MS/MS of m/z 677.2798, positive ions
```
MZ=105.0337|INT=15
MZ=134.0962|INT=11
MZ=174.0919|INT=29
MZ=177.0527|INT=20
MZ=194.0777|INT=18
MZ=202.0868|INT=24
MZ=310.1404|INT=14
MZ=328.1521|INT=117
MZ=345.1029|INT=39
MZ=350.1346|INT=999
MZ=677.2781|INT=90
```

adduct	[2M+Na]+
formula	C15H17N7O2
precursor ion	C30H34N14NaO4+
rdbe	11
smiles	Cc1nc(C(=O)NC(CO)Cc2ccccc2)nn1-c1nnc[nH]1
name	N-(1-hydroxy-3-phenylpropan-2-yl)-5-methyl-1-(4H-1,2,4-triazol-3-yl)-1H-1,2,4-triazole-3-carboxamide
instrument	Bruker timsTOF Pro 2
collision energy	stepped 20/40/60 eV
ccs	256.9
